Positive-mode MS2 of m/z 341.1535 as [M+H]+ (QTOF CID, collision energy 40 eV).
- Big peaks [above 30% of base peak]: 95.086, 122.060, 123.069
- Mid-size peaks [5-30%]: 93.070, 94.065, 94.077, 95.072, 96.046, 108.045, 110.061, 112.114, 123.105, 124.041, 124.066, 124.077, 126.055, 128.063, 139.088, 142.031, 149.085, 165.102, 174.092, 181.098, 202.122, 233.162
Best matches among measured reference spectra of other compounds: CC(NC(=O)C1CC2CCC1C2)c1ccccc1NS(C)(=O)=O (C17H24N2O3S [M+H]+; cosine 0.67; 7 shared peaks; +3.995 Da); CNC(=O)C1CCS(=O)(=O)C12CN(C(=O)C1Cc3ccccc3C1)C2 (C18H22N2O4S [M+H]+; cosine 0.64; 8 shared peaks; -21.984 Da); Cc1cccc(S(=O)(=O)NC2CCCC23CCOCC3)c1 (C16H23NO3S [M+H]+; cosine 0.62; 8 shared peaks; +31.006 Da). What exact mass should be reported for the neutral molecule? 340.1457. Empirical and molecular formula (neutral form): C16H24N2O4S. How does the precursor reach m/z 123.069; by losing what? C9H16NO3S. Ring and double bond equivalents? 6. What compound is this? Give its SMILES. C1(NC(=O)C2CCS(=O)(=O)C23CN(C(C)=O)C3)CC2(CCC2)C1. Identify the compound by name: 2-acetyl-5,5-dioxo-N-{spiro[3.3]heptan-2-yl}-5lambda6-thia-2-azaspiro[3.4]octane-8-carboxamide.
